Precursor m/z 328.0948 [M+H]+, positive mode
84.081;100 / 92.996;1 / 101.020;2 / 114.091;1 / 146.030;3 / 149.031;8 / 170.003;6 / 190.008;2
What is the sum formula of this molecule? C11H16F3N3O3S
Suggested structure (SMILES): Cn1cc(S(=O)(=O)N2CCOC(C)(C)C2)c(C(F)(F)F)n1
What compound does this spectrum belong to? 2,2-dimethyl-4-{[1-methyl-3-(trifluoromethyl)-1H-pyrazol-4-yl]sulfonyl}morpholine
MS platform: Bruker timsTOF Pro 2
Collision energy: 60 eV
Collision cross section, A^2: 161.1
